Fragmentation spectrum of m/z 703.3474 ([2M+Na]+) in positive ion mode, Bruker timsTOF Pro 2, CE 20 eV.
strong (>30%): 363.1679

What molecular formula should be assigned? C20H24N2O3. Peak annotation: 363.1679 C20H24N2NaO3+. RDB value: 10.
